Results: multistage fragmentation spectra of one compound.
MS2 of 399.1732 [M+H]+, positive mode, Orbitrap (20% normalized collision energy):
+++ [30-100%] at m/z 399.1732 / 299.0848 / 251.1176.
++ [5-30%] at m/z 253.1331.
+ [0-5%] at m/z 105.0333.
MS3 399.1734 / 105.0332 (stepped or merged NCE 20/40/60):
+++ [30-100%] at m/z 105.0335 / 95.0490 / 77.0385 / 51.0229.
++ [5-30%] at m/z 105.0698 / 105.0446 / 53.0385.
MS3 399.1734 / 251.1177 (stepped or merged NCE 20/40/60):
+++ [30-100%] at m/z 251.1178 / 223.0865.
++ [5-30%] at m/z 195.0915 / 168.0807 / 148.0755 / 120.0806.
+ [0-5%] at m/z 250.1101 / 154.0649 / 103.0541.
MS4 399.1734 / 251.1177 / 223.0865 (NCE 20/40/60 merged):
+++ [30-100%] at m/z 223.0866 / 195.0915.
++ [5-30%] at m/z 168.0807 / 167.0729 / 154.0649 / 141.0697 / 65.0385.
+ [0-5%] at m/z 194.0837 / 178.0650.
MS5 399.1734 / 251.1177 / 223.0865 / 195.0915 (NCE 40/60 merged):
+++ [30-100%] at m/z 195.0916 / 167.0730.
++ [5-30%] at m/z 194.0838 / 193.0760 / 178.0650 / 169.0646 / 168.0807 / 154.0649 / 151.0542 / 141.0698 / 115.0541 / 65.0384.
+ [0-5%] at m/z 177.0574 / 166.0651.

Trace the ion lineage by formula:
C22H27N2O3S+, minus C15H22N2O2S gives C7H5O+
C22H27N2O3S+, minus C6H12O2S gives C16H15N2O+, minus C2H4 gives C14H11N2O+, minus CO gives C13H11N2+
{"formula": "C22H26N2O3S", "smiles": "O=C(c1ccccc1)N1CCCc2ccc(NS(=O)(=O)C3CCCCC3)cc21"}
